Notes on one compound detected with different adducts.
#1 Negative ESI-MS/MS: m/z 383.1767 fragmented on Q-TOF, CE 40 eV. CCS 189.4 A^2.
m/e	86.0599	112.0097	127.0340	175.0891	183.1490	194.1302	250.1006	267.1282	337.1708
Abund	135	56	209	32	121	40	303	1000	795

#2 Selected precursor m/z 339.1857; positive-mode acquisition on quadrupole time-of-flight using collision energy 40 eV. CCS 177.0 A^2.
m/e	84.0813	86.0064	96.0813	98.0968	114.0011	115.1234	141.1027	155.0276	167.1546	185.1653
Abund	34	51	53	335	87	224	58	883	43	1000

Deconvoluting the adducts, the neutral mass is 338.1785 from 383.1767 as [M+HCOO]-; 338.1784 from 339.1857 as [M+H]+.
Suggest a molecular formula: C16H26N4O2S. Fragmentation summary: from the [M+HCOO]- precursor, 337.1708 C16H25N4O2S-, 267.1282 C12H19N4OS-, 250.1006 C12H16N3OS-, 127.0340 C5H7N2S-, 86.0599 C4H8NO-. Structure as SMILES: C(NC(=O)CCC)C1CCCN(C(=O)c2c(C)nsc2NC)C1.
